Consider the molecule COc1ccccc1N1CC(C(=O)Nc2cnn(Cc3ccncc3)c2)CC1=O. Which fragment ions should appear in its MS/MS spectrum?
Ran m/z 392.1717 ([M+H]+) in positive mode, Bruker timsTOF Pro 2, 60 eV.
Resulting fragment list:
{121.053, 1.00};{120.045, 0.90} (C7H6NO+);{136.076, 0.41} (C8H10NO+);{93.058, 0.16} (C6H7N+);{80.050, 0.09} (C5H6N+);{229.109, 0.06} (C12H13N4O+);{91.055, 0.06} (C7H7+);{106.066, 0.06} (C7H8N+);{92.050, 0.06} (C6H6N+);{158.072, 0.05} (C9H8N3+);{77.039, 0.05} (C6H5+);{96.057, 0.05} (C4H6N3+);{118.066, 0.04} (C8H8N+);{108.081, 0.04} (C7H10N+);{150.067, 0.04} (C7H8N3O+);{174.091, 0.03} (C11H12NO+)
